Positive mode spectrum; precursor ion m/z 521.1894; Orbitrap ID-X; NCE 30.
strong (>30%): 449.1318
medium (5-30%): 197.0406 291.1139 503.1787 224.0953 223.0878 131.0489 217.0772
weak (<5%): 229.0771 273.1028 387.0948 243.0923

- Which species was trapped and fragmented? [M+H]+
- Enter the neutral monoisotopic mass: 520.1821
- Formula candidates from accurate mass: C26H27F3N2O6 (0.0 ppm), C25H31ClFN4O3P (+2.9 ppm), C23H28N4O10 (+3.0 ppm), C15H31Cl2FN10O5 (-3.6 ppm), C19H30FN6O8P (-4.9 ppm); 219 CHNOPSFCl formulas within 5 ppm
- Which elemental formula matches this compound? C26H27F3N2O6
- Peak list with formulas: 449.1318 C22H20F3N2O5+, 291.1139 C15H16FN2O3+, 197.0406 C10H7F2O2+
- Precursor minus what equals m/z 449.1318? C4H8O
- Elucidated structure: CC(C)(CO)c1cc2cc(NC(=O)C3(c4ccc5c(c4)OC(F)(F)O5)CC3)c(F)cc2n1CC(O)CO
- So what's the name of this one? Tezacaftor
